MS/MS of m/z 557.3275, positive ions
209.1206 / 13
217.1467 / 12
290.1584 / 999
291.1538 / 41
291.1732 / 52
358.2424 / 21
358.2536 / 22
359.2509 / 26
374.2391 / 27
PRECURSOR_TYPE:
[2M+Na]+
Formula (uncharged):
C12H21N5O2
Substructures:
urea; piperidine
Structure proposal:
C(=O)(NOC)N1CCCC(Cn2nc(C)nc2C)C1
MS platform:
Bruker timsTOF Pro 2
CE:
20 eV
Collision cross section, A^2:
235.0
